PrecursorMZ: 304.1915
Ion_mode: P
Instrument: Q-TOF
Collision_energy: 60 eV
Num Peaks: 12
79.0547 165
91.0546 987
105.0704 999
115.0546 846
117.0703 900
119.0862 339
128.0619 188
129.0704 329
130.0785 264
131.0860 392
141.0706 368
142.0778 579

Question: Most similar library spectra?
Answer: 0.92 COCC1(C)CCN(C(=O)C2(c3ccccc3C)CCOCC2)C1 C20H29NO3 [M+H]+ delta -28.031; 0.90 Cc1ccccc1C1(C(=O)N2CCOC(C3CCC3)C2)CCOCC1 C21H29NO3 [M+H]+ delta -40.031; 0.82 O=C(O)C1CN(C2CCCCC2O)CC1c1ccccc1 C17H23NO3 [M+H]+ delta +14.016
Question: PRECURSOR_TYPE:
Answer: [M+H]+
Question: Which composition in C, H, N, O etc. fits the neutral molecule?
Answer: C18H25NO3
Question: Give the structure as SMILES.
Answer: C1COCCC1(C(=O)N1CCOC(C)C1)c1ccccc1C
